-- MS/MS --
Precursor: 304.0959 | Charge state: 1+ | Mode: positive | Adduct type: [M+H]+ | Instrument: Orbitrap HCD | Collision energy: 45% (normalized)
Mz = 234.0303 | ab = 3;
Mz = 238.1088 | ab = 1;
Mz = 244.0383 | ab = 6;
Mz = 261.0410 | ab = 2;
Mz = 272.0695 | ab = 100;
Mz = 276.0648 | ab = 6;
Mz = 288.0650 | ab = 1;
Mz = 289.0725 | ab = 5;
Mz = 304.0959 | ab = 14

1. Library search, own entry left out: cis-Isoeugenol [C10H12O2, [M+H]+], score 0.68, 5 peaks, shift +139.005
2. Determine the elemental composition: C14H14ClN5O
3. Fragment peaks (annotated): 289.0725 C13H12ClN5O+, 276.0648 C12H11ClN5O+, 272.0695 C13H11ClN5+, 244.0383 C11H7ClN5+
4. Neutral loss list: CH3 (a methyl radical) to 289.0725, C2H4 (ethylene) to 276.0648, CH4O (methanol) to 272.0695
5. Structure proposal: CCn1cnc2c(Nc3cc(Cl)ccc3OC)ncnc21
